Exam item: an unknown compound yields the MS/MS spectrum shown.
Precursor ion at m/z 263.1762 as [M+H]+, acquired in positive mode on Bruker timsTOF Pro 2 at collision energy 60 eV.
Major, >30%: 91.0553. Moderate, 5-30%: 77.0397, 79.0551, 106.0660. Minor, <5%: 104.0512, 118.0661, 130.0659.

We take [M+H]+, so the intact neutral weighs 263.1762 - 1.0073 = 262.1689 Da.
8 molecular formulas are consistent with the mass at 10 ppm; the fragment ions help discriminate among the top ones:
C8H22N8S +0.4 ppm, 13%
C15H22N2O2 +3.0 ppm, 100%
C8H19FN8O +8.9 ppm, 16%
The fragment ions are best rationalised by C15H22N2O2 (delta +3.0 ppm, RDBE 6).
Annotated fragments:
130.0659 C9H8N+, loss of C6H15NO2
106.0660 C7H8N+, loss of C8H15NO2
91.0553 C7H7+, loss of C8H16N2O2; benzyl/tropylium
79.0551 C6H7+, loss of C9H16N2O2
77.0397 C6H5+, loss of C9H18N2O2; phenyl
Bond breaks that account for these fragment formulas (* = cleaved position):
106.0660 *C(N)c1ccccc1
91.0553 *C(*)c1ccccc1
79.0551 *c1ccccc1
77.0397 *c1ccccc1
The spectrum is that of 2-amino-1-(2-ethyl-6-methylmorpholin-4-yl)-2-phenylethan-1-one, C15H22N2O2, SMILES CCC1CN(C(=O)C(N)c2ccccc2)CC(C)O1.
